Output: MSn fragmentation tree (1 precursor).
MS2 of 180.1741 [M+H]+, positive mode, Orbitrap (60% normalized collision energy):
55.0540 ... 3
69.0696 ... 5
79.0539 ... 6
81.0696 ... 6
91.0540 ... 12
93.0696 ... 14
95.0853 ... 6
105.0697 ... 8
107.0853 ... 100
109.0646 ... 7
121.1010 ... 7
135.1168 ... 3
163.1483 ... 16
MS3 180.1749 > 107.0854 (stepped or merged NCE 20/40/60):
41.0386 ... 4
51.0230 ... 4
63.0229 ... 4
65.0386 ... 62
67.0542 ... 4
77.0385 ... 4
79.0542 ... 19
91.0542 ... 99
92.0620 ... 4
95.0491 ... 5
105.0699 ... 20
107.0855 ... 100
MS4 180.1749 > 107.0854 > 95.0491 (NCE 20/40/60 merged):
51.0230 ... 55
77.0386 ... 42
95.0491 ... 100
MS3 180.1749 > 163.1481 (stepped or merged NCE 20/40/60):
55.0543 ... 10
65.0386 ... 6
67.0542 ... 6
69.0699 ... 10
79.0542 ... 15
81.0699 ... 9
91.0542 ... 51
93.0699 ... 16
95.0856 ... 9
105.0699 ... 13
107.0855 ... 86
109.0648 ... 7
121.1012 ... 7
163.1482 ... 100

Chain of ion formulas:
C12H22N+ -(C4H11N)-> C8H11+
C12H22N+ -(H3N)-> C12H19+
1. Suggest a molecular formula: C12H21N
2. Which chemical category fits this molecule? Organic nitrogen compounds > Organonitrogen compounds > Amines
3. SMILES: CC12CC3CC(C)(C1)CC(N)(C3)C2
4. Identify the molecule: Memantine
